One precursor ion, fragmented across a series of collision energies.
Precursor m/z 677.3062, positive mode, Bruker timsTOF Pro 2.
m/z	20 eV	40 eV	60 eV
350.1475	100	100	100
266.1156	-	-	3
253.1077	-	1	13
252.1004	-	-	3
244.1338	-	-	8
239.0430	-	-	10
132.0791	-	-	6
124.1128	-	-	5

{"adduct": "[2M+Na]+", "fragments": "350.1475 C18H21N3NaO3+", "formula": "C18H21N3O3", "smiles": "Cc1nc(COc2ccccc2C(=O)N2CC3CCCC3C2)no1"}
